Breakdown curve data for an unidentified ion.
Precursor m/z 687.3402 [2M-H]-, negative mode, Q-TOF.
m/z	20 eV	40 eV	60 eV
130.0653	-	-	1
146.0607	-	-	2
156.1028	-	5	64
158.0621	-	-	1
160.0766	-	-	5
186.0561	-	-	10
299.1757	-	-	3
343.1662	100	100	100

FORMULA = C19H24N2O4
SMILES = O=C(O)CCC1CCN(C(=O)CN2C(=O)CCc3ccccc32)CC1
NAME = 3-{1-[2-(2-oxo-1,2,3,4-tetrahydroquinolin-1-yl)acetyl]piperidin-4-yl}propanoic acid
